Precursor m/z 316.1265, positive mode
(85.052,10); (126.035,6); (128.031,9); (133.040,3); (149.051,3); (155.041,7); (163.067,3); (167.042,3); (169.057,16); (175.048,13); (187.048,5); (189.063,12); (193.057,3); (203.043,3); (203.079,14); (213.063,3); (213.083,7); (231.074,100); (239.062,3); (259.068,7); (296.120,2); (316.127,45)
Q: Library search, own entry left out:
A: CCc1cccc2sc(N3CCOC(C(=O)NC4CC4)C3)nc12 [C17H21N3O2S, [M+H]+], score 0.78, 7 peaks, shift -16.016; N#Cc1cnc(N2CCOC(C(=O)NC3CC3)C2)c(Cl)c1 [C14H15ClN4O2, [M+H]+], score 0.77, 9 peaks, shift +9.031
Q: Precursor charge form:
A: [M+H]+
Q: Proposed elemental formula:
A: C14H16F3N3O2
Q: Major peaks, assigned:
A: 231.074 C10H10F3N2O+, 203.079 C9H10F3N2+, 189.063 C8H8F3N2+, 175.048 C7H6F3N2+, 169.057 C8H7F2N2+
Q: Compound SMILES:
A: O=C(NC1CC1)C1CN(c2ncccc2C(F)(F)F)CCO1
Q: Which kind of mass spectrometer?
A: Orbitrap ID-X
Q: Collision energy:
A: stepped or merged NCE 20/30/60
